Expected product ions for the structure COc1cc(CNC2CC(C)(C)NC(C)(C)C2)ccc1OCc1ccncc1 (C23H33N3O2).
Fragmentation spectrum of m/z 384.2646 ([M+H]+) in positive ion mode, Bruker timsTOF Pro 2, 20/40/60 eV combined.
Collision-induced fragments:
92.050(45.5); 135.044(5.2); 140.144(2.7); 167.074(7.4); 168.081(13.6); 196.076(22.8); 228.103(100.0); 384.265(25.5)
